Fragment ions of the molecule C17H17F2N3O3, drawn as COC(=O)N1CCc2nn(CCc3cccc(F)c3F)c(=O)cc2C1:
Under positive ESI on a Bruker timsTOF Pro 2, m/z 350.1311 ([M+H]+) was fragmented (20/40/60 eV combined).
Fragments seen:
less abundant, 5-30%: [210.089 [C9H12N3O3+]; 141.052 [C8H7F2+]; 150.067; 101.039; 178.062; 121.046; 135.056]
abundant, above 30% of base peak: [350.133 [C17H18F2N3O3+]]
CCS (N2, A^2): 174.6
